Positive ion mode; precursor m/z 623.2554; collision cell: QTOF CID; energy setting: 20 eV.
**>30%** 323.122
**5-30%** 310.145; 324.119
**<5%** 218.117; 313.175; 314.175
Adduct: [2M+Na]+
neutral_monoisotopic_mass: 300.1335
Neutral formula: C14H16N6O2
What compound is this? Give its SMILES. COc1ccc(CN(C)c2ccc3nnnn3n2)c(OC)c1
